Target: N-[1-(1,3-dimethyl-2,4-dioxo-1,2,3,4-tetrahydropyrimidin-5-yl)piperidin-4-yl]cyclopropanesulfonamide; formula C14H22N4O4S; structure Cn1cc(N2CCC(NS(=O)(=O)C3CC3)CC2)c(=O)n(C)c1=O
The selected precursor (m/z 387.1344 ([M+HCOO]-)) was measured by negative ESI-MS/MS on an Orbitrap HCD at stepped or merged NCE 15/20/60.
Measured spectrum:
- abundant [above 30% of base peak]: 341.1287 [C14H21N4O4S-]
- less abundant [5-30%]: 44.9976, 94.0292, 105.0009 [C3H5O2S-], 120.0117 [C3H6NO2S-], 125.0713, 146.0273 [C5H8NO2S-], 180.1133 [C9H14N3O-]
- low abundance [below 5%]: 63.9618 [O2S-], 68.0500 [C4H6N-], 79.9806 [H2NO2S-], 82.0292, 97.0401 [C4H5N2O-], 139.0506 [C6H7N2O2-], 237.1347
